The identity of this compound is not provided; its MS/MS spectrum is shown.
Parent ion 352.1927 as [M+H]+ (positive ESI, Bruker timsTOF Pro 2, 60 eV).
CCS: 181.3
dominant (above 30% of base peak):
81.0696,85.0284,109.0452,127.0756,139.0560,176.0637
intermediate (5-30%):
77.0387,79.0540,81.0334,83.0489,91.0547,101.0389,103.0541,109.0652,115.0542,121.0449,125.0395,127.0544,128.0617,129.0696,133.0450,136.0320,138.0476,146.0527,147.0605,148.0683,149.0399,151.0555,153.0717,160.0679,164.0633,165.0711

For [M+H]+ the neutral molecule weighs 352.1927 - 1.0073 = 351.1854.
Even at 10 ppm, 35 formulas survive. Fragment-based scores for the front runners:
C19H26FNO4 +2.4 ppm, 100%
C17H23F2N5O -4.7 ppm, 82%
C13H27FN5O3P +5.3 ppm, 80%
C12H23F2N7O3 +6.8 ppm, 80%
C14H24F3N5O2 -7.9 ppm, 79%
Formula C19H26FNO4 matches the most product ion signal (+2.4 ppm, 7 rings plus double bonds).
Product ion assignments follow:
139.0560 C8H8FO+, loss of C11H19NO3
127.0756 C7H11O2+, loss of C12H16FNO2
109.0452 C7H6F+, loss of C12H21NO4; fluorobenzyl
85.0284 C4H5O2+, loss of C15H22FNO2
81.0696 C6H9+, loss of C13H18FNO4
Fragment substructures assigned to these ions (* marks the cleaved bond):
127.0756 *C(=O)CCC1CCCO1
Verdict: N-[4-(2-fluoro-3-methoxyphenyl)oxan-4-yl]-3-(oxolan-2-yl)propanamide, formula C19H26FNO4, SMILES COc1cccc(C2(NC(=O)CCC3CCCO3)CCOCC2)c1F.
